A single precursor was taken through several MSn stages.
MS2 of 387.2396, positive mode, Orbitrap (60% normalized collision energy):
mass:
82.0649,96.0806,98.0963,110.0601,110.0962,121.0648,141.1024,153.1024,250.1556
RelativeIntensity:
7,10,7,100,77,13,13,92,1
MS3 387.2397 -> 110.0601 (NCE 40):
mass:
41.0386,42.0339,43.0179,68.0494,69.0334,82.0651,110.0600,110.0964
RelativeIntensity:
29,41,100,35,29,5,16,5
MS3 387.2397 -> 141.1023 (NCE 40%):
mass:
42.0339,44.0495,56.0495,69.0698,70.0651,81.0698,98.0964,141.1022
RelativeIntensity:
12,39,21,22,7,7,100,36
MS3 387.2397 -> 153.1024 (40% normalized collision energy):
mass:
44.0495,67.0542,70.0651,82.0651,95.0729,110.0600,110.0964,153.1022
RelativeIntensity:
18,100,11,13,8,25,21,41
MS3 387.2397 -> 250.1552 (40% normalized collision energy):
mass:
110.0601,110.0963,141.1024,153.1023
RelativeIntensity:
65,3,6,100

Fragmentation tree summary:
C21H31N4O3+ -(C15H23N3O2)-> C6H8NO+
C21H31N4O3+ -(C14H18N2O2)-> C7H13N2O+
C21H31N4O3+ -(C13H18N2O2)-> C8H13N2O+
C21H31N4O3+ -(C8H11NO)-> C13H20N3O2+
PRECURSOR_TYPE: [M+H]+. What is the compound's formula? C21H30N4O3. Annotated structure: Cc1nc(CN2CCC(CNC(=O)NCc3cccc(CO)c3)CC2)oc1C.
